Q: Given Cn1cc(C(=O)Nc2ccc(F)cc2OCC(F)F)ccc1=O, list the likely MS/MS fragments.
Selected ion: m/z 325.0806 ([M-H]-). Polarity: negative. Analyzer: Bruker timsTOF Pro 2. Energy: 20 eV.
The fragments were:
**over 30%** 285.067 [C15H10FN2O3-] 305.075 [C15H11F2N2O3-] 325.080 [C15H12F3N2O3-]
**5 to 30%** 150.036 [C8H5FNO-] 228.046 [C13H7FNO2-] 243.057 [C13H8FN2O2-] 260.059 [C13H9FN2O3-]
**up to 5%** 95.030 [C6H4F-] 149.030 184.055 241.080
Ion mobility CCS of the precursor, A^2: 178.8
